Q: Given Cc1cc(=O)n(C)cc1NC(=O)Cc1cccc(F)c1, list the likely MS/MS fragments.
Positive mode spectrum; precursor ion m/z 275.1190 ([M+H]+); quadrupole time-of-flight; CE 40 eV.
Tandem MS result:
INTENSE [above 30% of base peak]: 138.079; 139.087; 165.067 | MODERATE [5-30%]: 94.066; 109.045; 121.076; 123.056; 124.064; 140.071; 275.119 | FAINT [below 5%]: 95.060; 96.068
